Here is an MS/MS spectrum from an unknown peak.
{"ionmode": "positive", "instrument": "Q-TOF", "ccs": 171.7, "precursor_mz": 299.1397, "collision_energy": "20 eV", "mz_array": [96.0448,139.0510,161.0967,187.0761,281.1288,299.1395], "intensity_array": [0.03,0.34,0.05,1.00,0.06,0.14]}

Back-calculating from [M+H]+, 299.1397 - 1.0073 yields a neutral mass of 298.1324 Da.
Got 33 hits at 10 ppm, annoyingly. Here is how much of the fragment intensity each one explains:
C17H18N2O3 +2.3 ppm, 100%
C12H19ClN6O +5.2 ppm, 100%
C11H19N6O2P +5.7 ppm, 100%
C10H15FN8O2 +7.5 ppm, 100%
Coverage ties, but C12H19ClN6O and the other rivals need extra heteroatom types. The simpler C17H18N2O3 is right (+2.3 ppm; RDBE 10).
Consistent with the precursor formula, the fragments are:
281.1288 C17H17N2O2+, loss of water (H2O)
187.0761 C12H11O2+, loss of C5H8N2O
161.0967 C11H13O+, loss of C6H6N2O2
139.0510 C6H7N2O2+, loss of C11H12O
96.0448 C5H6NO+, loss of C12H13NO2
The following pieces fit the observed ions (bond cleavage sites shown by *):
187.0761 *C(=O)c1oc2c(C)ccc(C)c2c1C
161.0967 *c1oc2c(C)ccc(C)c2c1C
139.0510 *C(=O)NCCc1ccon1
96.0448 *CCc1ccon1
The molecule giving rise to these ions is o1c(C(=O)NCCc2ccon2)c(C)c2c(C)ccc(C)c12 (C17H18N2O3).
